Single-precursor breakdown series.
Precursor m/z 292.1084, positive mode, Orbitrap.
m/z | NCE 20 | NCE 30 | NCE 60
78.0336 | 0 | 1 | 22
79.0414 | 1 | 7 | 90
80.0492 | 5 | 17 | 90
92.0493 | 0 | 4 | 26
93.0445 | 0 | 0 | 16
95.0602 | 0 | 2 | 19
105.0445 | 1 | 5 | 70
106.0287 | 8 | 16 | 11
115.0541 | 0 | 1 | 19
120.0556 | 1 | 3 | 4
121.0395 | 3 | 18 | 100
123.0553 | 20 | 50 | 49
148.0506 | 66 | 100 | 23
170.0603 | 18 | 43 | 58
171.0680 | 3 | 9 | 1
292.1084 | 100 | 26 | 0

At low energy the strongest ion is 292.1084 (C17H14N3O2+), but at high energy 121.0395 (C6H5N2O+) outgrows it.
Precursor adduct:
[M+H]+
Which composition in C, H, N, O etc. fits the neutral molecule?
C17H13N3O2
Q: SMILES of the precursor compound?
O=C(NN=Cc1c(O)ccc2ccccc12)c1ccncc1
